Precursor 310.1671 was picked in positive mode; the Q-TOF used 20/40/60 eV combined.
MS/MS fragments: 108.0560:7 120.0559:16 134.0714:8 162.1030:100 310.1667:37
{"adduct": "[M+H]+", "formula": "C17H19N5O", "smiles": "CN(CC1CCCN1c1cccnn1)c1nc2ccccc2o1"}
